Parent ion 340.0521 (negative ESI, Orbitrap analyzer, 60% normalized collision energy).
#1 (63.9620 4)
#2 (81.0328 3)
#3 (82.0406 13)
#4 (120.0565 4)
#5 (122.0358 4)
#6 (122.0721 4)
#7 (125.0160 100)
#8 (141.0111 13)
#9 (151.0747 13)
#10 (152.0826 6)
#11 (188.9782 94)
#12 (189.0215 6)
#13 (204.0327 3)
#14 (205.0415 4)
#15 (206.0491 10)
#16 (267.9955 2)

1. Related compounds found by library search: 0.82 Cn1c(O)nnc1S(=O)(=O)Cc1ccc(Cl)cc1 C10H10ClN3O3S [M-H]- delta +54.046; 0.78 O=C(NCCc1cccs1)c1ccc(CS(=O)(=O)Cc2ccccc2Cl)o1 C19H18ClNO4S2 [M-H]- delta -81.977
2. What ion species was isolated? [M-H]-
3. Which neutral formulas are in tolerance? C15H9ClFN7 (+0.5 ppm), C23H7N3O (+1.4 ppm), C12H9F6N3O2 (-1.5 ppm), C14H16ClN3O3S (-2.1 ppm), C9H19ClF2NO6P (-3.8 ppm); 56 CHNOPSFCl formulas within 5 ppm
4. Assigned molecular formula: C14H16ClN3O3S
5. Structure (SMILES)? Cc1cc(S(=O)(=O)Nc2ccnn2C2CCOC2)ccc1Cl
